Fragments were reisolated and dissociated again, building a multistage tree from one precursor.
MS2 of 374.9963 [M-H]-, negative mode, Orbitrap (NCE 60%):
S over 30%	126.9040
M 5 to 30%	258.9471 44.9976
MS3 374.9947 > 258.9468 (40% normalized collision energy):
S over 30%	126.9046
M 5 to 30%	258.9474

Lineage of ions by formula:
C11H12IN4O3- -(C5H8O3)-> C6H4IN4-
formula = C11H13IN4O3
smiles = Nc1ncnc2c1c(I)cn2C1CC(O)C(CO)O1
